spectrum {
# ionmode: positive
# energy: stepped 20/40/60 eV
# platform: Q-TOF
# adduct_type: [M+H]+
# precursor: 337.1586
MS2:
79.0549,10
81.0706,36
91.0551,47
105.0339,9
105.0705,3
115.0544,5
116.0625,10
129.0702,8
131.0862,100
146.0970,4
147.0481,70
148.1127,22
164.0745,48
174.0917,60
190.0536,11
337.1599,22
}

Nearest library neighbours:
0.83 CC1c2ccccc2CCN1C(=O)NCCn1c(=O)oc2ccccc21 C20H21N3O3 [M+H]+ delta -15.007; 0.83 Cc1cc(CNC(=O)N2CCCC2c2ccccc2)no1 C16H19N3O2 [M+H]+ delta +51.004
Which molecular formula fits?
C17H24N2O3S
Product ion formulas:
174.0917 C11H12NO+, 147.0481 C6H11O2S+, 131.0862 C10H11+
Which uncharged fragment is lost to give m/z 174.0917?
C6H13NO2S
Which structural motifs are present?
sulfone, urea, benzene ring
Structural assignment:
O=C(NCC1CCS(=O)(=O)CC1)NCC1CC1c1ccccc1
